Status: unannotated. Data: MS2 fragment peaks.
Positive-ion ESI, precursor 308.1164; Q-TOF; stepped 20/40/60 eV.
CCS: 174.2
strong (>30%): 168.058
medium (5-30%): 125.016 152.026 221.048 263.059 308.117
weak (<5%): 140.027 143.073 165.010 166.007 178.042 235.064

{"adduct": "[M+H]+", "neutral_mass": "307.1088", "neutral_losses": "C2H7N (dimethylamine or ethylamine) to 263.059", "diagnostic_ions": "125.016 = chlorobenzyl", "formula": "C15H18ClN3O2", "rdbe": "8", "smiles": "Cc1cc(CNC(=O)C(c2ccc(Cl)cc2)N(C)C)no1", "name": "2-(4-chlorophenyl)-2-(dimethylamino)-N-[(5-methyl-1,2-oxazol-3-yl)methyl]acetamide"}
